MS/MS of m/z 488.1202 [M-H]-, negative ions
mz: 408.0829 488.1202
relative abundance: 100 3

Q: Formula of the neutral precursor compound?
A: C25H23N5O2S2
Q: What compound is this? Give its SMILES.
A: N#Cc1ccc2c(c1)CN(S(=O)(=O)c1cccs1)C(Cc1ccccc1)CN2Cc1cnc[nH]1
Q: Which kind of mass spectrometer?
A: Orbitrap ID-X
Q: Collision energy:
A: NCE 15
